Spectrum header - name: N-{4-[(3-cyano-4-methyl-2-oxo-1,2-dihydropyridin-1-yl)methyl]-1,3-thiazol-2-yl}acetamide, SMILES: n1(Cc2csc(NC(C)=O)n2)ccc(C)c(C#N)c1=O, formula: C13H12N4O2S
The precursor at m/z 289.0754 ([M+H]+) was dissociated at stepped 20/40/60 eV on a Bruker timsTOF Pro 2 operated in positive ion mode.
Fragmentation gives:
	69.045, 2
	70.995, 10
	86.006, 5 C3H4NS+
	96.044, 3
	113.017, 86 C4H5N2S+
	155.028, 100 C6H7N2OS+
	157.024, 5
	289.076, 2 C13H13N4O2S+
Collision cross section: 167.4
